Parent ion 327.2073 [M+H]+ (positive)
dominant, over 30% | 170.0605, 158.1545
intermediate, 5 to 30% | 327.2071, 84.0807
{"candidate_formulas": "C20H26N2O2 (+1.8 ppm), C12H30N4O4S (+3.8 ppm), C15H26F4N2O (+5.8 ppm), C12H31ClN6S (-5.9 ppm); 26 CHNOPSFCl formulas within 10 ppm", "formula": "C20H26N2O2", "diagnostic_ions": "84.0807 = tetrahydropyridinium (piperidine type)", "rdbe": "9", "smiles": "CC(C)COC1CCN(C(=O)c2c[nH]cc2-c2ccccc2)CC1", "instrument": "Bruker timsTOF Pro 2", "collision_energy": "20 eV", "ccs": "183.2"}
